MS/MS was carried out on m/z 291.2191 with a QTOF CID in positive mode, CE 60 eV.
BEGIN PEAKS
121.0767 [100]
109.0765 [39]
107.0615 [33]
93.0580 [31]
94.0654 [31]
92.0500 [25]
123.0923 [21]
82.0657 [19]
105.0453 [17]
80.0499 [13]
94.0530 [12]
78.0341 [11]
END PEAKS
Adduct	[M+H]+
Formula	C16H26N4O
Fragments	121.0767 C7H9N2+; 109.0765 C6H9N2+; 107.0615 C6H7N2+; 94.0654 C6H8N+; 93.0580 C6H7N+
Groups	lactam; tertiary amine; pyridine; piperazine
Smiles	C1(=O)C(C)N(Cc2ccc(N(C)C(C)C)nc2)CCN1C
